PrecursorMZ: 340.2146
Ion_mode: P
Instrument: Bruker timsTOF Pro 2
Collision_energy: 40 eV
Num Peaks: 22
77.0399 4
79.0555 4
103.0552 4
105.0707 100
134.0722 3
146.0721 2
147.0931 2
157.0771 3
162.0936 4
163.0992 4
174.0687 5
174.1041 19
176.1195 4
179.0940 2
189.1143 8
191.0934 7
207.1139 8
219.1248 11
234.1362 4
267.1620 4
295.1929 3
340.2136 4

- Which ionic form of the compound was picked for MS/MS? [M+H]+
- Formulas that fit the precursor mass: C18H30ClN3O (-1.2 ppm), C13H27F2N5O3 (-2.6 ppm), C19H25N5O (+4.2 ppm), C15H31ClFN3O2 (-4.6 ppm); 21 CHNOPSFCl formulas within 10 ppm
- Chemical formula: C19H25N5O
- Which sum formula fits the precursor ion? C19H26N5O+
- Diagnostic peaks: 77.0399 = phenyl
- What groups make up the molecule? amide; secondary amine; benzene ring; pyrrolidine; pyrimidine
- Any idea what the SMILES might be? Cc1cccc(CNC2CCN(c3nc(C(N)=O)nc(C)c3C)C2)c1
